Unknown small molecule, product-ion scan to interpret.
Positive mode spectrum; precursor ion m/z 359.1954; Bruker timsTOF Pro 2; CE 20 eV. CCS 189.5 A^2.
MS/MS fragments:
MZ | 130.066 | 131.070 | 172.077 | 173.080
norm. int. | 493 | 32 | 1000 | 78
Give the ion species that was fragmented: [M+H]+. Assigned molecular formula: C20H26N2O4. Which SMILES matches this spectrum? CC(=O)N1C=Cc2ccccc2C1CC(=O)NCC(CC(C)C)C(=O)O.
